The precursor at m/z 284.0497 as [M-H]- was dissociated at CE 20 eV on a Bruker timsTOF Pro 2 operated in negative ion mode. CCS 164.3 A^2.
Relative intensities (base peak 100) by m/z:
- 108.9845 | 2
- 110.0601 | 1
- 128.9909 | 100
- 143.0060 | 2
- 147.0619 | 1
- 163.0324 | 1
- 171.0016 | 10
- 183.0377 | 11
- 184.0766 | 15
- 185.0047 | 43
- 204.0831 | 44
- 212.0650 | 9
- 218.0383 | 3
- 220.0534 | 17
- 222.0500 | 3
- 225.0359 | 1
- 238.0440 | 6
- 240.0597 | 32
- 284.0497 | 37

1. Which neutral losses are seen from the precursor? CO2 (carbon dioxide) to 240.0597; CH2O2 (formic acid (or H2O + CO)) to 238.0440
2. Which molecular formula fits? C13H13ClFNO3
3. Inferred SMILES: O=C(O)CN(CC1CC1)C(=O)c1ccc(Cl)c(F)c1
4. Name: 2-[1-(4-chloro-3-fluorophenyl)-N-(cyclopropylmethyl)formamido]acetic acid
